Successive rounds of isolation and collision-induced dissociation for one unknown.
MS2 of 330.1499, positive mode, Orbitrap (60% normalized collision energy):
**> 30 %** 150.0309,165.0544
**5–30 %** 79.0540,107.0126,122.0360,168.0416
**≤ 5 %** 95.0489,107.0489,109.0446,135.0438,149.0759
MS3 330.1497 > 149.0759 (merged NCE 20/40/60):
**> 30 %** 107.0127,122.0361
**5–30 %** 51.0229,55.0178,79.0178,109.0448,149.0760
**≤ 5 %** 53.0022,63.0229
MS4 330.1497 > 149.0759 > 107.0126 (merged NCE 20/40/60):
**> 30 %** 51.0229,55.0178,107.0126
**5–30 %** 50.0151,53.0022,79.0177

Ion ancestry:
C19H21FNO3+ -(C9H11NO3)-> C10H10F+
ADDUCT	[M+H]+
FORMULA	C19H20FNO3
SMILES	COc1cccc(OC)c1C(=O)N1CCC(c2cccc(F)c2)C1
